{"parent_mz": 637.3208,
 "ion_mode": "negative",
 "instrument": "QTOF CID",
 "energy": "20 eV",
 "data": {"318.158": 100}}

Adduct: [2M-H]-
MolecularFormula: C15H21N5O3
Product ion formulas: 318.158 C15H20N5O3-
